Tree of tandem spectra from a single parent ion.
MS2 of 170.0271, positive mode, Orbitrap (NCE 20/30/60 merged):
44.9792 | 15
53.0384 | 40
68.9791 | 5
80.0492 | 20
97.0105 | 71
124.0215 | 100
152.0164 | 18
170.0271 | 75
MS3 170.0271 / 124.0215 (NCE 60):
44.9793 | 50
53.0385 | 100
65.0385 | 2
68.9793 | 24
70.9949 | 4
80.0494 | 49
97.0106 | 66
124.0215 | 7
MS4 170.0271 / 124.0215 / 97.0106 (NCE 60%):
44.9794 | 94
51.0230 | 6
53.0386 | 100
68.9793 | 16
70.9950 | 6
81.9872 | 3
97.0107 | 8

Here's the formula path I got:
C7H8NO2S+, minus CH2O2 gives C6H6NS+, minus CHN gives C5H5S+
PRECURSOR_TYPE:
[M+H]+
Which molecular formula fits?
C7H7NO2S
Please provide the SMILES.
O=C(O)c1ncsc1C1CC1
